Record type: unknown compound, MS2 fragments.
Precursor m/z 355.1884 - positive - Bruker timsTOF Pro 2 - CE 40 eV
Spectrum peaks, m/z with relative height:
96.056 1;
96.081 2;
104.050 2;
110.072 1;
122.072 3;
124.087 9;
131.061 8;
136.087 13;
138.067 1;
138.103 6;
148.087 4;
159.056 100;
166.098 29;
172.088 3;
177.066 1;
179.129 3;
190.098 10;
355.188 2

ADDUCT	[M+H]+
FORMULA	C18H22N6O2
SMILES	Cc1ccn2cc(C(=O)N(C)CC3OCCC3c3nc(C)n[nH]3)nc2c1
